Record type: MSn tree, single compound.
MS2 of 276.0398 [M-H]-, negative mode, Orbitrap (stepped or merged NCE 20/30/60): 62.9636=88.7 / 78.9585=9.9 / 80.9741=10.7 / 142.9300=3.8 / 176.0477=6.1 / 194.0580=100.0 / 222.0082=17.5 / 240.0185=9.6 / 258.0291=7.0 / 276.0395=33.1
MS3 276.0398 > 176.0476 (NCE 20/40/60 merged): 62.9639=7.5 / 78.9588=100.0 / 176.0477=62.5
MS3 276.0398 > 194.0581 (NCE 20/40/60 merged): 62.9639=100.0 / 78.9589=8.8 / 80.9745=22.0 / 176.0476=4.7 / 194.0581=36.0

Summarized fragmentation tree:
C6H16NO7P2- -(H5O4P)-> C6H11NO3P-
C6H16NO7P2- -(H3O3P)-> C6H13NO4P-
1. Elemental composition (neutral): C6H17NO7P2
2. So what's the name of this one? Neridronic acid
3. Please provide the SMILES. NCCCCCC(O)(P(=O)(O)O)P(=O)(O)O
